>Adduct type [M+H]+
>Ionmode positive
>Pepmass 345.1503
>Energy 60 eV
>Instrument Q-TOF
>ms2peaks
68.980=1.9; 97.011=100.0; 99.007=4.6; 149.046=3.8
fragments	149.046 C6H5N4O+, 97.011 C5H5S+
formula	C16H20N6OS
smiles	Cn1ncc2c(=O)[nH]c(N3CCCN(Cc4cccs4)CC3)nc21
